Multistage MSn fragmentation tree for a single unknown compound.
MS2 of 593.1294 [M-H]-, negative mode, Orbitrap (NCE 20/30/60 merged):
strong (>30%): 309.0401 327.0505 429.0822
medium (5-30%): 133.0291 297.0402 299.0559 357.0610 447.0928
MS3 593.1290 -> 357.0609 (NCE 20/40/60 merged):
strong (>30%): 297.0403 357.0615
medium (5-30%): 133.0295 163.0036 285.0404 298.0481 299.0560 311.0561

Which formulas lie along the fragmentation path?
C30H25O13- -(C12H12O5)-> C18H13O8-
Question: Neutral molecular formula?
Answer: C30H26O13
Question: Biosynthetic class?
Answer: Shikimates and Phenylpropanoids > Flavonoids
Question: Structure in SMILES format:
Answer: O=C(C=Cc1ccc(O)cc1)OC1C(c2c(O)cc(O)c3c(=O)cc(-c4ccc(O)c(O)c4)oc23)OC(CO)C(O)C1O
Question: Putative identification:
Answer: Orientin-2''-O-p-trans-coumarate
Question: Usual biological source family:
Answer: Fabaceae
